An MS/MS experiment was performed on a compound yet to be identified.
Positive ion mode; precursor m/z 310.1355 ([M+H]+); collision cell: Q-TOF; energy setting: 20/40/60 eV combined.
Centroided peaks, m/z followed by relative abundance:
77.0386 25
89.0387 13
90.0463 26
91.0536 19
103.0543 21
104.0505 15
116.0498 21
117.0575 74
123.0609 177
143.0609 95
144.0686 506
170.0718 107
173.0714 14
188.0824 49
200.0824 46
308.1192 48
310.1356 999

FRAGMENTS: 170.0718 C10H8N3+, 144.0686 C9H8N2+, 123.0609 C8H8F+
FORMULA: C18H16FN3O
RDBE: 12
GROUPS: amide, benzene ring, imidazole, aryl fluoride
SMILES: Cc1cc(CNC(=O)c2ccc(-n3ccnc3)cc2)ccc1F
